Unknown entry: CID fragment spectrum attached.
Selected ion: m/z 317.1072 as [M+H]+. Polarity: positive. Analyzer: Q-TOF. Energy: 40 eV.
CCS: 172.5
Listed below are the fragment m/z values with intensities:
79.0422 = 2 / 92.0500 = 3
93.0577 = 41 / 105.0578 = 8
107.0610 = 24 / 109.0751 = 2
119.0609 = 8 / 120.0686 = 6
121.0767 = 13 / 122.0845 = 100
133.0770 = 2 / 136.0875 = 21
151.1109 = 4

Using [M+H]+, the arithmetic 317.1072 - 1.0073 gives 316.0999 Da for M.
Of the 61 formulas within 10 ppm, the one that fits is C15H16N4O2S (+1.7 ppm, RDBE 10).
The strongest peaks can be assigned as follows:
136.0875 C7H10N3+, loss of C8H7NO2S
122.0845 C7H10N2+, loss of C8H7N2O2S
121.0767 C7H9N2+, loss of C8H8N2O2S
120.0686 C7H8N2+, loss of C8H9N2O2S
119.0609 C7H7N2+, loss of C8H10N2O2S
107.0610 C6H7N2+, loss of C9H10N2O2S
105.0578 C7H7N+, loss of C8H10N3O2S
Bond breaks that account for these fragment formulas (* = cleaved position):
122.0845 *c1cccnc1N(C)C
121.0767 *c1cccnc1N(C)C
120.0686 *c1cccnc1N(C)C
119.0609 *c1cccnc1N(C)C
Taken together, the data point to CN(C)c1ncccc1N(C)S(=O)(=O)c1ccc(C#N)cc1 (C15H16N4O2S).
